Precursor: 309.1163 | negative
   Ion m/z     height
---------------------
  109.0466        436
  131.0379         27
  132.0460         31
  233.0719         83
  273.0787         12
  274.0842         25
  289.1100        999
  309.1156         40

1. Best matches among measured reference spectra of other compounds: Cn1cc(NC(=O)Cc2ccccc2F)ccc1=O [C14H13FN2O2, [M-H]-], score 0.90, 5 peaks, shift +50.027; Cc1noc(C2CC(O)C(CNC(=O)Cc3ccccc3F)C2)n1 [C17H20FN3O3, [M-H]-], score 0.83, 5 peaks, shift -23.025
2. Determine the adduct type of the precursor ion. [M-H]-
3. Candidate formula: C17H15FN4O
4. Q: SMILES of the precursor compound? Cn1cnnc1-c1cccc(NC(=O)Cc2ccccc2F)c1
5. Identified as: 2-(2-fluorophenyl)-N-[3-(4-methyl-4H-1,2,4-triazol-3-yl)phenyl]acetamide
6. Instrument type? Bruker timsTOF Pro 2
7. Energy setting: 20/40/60 eV combined
8. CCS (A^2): 176.8
